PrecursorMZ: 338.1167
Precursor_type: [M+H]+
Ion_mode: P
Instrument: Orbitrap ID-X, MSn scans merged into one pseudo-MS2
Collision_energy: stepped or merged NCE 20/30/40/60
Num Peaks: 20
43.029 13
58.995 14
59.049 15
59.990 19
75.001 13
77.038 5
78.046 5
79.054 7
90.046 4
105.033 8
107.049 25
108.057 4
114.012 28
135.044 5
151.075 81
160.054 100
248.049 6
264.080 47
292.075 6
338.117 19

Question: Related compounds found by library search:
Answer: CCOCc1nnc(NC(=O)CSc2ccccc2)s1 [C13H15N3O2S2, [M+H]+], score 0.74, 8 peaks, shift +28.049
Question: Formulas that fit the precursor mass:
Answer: C15H19N3O4S (-0.6 ppm), C9H18F3N3O7 (-0.8 ppm), C10H22F2NO7P (-2.3 ppm), C16H20FN3S2 (+3.4 ppm), C8H22ClFN5O4P (+3.6 ppm); 36 CHNOPSFCl formulas within 5 ppm
Question: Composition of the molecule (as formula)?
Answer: C15H19N3O4S
Question: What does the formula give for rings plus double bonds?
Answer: 8
Question: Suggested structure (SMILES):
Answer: CCOCc1nnc(NC(=O)Cc2ccc(OC)c(OC)c2)s1
